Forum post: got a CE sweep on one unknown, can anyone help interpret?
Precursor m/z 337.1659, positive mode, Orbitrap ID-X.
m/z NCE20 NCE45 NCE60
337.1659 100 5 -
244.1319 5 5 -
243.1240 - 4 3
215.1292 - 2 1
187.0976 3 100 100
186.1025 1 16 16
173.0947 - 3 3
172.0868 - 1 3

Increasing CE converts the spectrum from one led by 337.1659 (C19H21N4O2+) to one led by 187.0976 (C10H11N4+).
1. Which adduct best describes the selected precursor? [M+H]+
2. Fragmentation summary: 187.0976 C10H11N4+
3. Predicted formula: C19H20N4O2
4. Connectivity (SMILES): CC(Oc1ccccc1)C(=O)NCc1cc(-c2ccncc2)nn1C
